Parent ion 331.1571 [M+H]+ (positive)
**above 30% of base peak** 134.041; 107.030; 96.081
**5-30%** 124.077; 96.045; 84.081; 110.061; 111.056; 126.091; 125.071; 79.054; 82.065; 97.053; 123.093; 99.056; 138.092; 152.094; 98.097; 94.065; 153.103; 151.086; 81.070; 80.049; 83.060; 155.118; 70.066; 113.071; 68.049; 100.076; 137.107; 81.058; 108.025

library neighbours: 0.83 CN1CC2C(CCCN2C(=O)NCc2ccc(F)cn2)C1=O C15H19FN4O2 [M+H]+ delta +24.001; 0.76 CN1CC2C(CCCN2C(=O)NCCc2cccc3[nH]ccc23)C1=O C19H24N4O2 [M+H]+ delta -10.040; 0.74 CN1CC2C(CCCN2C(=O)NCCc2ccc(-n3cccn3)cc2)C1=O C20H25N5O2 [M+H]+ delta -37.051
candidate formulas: C14H28F2O2S2 (-0.2 ppm), C17H19FN4O2 (+1.9 ppm), C11H21F3N4O4 (-5.0 ppm), C13H28Cl2N2O3 (+6.4 ppm), C12H22N6O3S (+7.3 ppm); 50 CHNOPSFCl formulas within 10 ppm
formula: C17H19FN4O2
precursor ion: C17H20FN4O2+
fragments: 134.041 C8H5FN+, 107.030 C7H4F+, 96.081 C6H10N+
smiles: CN1CC2C(CCCN2C(=O)NCc2ccc(C#N)c(F)c2)C1=O
instrument: Bruker timsTOF Pro 2
collision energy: 60 eV
ccs: 183.9
